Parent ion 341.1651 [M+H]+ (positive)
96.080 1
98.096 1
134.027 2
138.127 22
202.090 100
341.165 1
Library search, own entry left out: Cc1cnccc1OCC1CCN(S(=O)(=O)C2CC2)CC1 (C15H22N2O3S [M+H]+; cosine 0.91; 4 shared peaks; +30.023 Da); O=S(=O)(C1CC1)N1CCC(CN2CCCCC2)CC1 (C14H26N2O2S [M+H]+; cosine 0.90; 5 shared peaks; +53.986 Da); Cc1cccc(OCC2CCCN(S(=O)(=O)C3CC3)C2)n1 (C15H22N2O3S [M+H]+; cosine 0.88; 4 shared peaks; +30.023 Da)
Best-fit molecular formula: C15H24N4O3S
Elemental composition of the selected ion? C15H25N4O3S+
Fragment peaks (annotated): 202.090 C9H16NO2S+
Which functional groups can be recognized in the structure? methoxy, sulfonamide, piperidine
Q: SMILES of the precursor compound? COc1nccnc1N(C)CC1CCN(S(=O)(=O)C2CC2)CC1
Instrument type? Orbitrap ID-X
Collision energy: NCE 30%
